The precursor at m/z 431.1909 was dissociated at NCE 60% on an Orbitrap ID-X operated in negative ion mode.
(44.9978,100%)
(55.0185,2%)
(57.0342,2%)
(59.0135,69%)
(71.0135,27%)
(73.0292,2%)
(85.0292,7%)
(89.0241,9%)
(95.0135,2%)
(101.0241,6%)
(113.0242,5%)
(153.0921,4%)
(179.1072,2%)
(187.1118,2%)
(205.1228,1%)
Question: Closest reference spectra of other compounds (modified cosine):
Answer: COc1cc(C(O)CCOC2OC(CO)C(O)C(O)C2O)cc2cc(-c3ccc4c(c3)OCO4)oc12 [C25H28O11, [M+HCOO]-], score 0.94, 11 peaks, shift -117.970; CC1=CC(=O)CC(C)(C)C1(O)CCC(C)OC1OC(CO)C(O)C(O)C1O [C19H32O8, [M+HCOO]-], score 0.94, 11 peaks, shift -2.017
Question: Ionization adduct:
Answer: [M+HCOO]-
Question: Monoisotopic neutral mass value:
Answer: 386.1941
Question: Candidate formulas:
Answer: C12H27FN6O7 (+0.4 ppm), C18H33F3OS2 (+0.5 ppm), C19H30O8 (-3.5 ppm); 38 CHNOPSFCl formulas within 5 ppm
Question: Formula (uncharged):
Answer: C19H30O8
Question: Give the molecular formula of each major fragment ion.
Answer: 71.0135 C3H3O2-, 59.0135 C2H3O2-, 44.9978 CHO2-
Question: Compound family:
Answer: Fatty Acyls / Fatty acyl glycosides
Question: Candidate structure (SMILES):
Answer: CC1=CC(=O)CC(C)(C)C1C=CC(CO)OC1OC(CO)C(O)C(O)C1O
